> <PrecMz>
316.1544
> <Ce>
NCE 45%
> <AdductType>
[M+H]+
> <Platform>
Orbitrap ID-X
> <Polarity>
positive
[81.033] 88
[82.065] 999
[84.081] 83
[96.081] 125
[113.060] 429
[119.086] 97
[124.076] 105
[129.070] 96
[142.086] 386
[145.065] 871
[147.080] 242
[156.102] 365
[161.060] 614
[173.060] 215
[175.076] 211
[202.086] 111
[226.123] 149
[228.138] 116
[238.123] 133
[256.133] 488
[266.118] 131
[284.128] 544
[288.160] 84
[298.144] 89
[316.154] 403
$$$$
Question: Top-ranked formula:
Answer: C18H21NO4
Question: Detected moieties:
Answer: ester; methoxy; tertiary amine; benzene ring; piperidine
Question: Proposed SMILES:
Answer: COC(=O)C1CCN(Cc2cc(=O)oc3cc(C)ccc23)CC1
